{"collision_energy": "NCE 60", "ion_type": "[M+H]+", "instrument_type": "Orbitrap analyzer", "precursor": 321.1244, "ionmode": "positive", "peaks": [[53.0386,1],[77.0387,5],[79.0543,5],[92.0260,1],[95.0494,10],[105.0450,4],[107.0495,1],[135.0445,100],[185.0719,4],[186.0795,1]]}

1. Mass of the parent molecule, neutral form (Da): 320.1161
2. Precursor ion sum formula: C19H17N2O3+
3. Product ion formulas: 185.0719 C11H9N2O+, 135.0445 C8H7O2+, 95.0494 C6H7O+, 79.0543 C6H7+, 77.0387 C6H5+
4. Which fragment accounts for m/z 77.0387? C6H5+
5. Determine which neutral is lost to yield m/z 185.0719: C8H8O2
6. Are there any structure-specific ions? 135.0445 = methylenedioxybenzyl or methoxybenzoyl; 77.0387 = phenyl
7. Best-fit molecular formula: C19H16N2O3
8. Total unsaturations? 13
9. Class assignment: Isoquinolones and derivatives
10. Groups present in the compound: amide, methoxy, benzene ring, pyridine
11. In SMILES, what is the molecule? COc1ccccc1C(=O)N1CCn2c1cc1ccccc1c2=O
